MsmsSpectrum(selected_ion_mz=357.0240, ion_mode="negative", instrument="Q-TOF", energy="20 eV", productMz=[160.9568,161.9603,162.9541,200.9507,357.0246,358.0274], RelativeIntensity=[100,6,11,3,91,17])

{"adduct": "[M-H]-", "candidate_formulas": "C15H16Cl2N2O2S (+0.9 ppm), C12H14Cl2F2N2O4 (+3.9 ppm), C13H11F5O4S (+4.1 ppm), C13H12ClF5N2S (-4.8 ppm), C14H2F4N8 (-7.2 ppm); 171 CHNOPSFCl formulas within 10 ppm", "formula": "C15H16Cl2N2O2S", "fragments": "200.9507 C8H3Cl2O2-, 160.9568 C6H3Cl2O-", "smiles": "CC(C)(C)c1ncsc1NC(=O)COc1cc(Cl)ccc1Cl"}
